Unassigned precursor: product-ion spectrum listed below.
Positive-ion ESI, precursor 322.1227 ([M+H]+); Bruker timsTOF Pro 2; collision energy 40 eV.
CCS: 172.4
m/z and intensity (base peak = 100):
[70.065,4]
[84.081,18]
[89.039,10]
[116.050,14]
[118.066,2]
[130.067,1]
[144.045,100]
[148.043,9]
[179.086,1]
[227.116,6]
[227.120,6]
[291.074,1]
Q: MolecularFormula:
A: C15H19N3O3S
Q: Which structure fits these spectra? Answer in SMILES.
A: CNS(=O)(=O)CC1CCCN1C(=O)c1cc2ccccc2[nH]1
